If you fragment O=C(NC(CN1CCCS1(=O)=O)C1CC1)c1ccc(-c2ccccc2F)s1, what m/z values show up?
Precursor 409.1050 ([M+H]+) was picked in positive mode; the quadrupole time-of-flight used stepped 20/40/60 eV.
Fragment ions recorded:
Intense (30-100%) at m/z 133.0453, 134.0276 [C4H8NO2S+], 188.0747, 205.0124 [C11H6FOS+].
Moderate (5-30%) at m/z 96.0816 [C6H10N+], 122.0276 [C3H8NO2S+], 222.0389 [C11H9FNOS+], 288.0861 [C16H15FNOS+], 409.1056 [C19H22FN2O3S2+].
Faint (0-5%) at m/z 177.0177 [C10H6FS+], 179.0332 [C10H8FS+], 231.0804.
Collision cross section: 196.4
